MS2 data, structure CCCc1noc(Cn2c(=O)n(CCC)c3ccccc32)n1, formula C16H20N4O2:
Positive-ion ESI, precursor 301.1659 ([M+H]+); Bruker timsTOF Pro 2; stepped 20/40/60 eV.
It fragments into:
119.0610 (35, C7H7N2+), 135.0561 (19, C7H7N2O+), 147.0560 (26, C8H7N2O+), 177.1032 (28, C10H13N2O+), 189.1033 (100, C11H13N2O+), 204.1140 (16), 301.1663 (31, C16H21N4O2+)
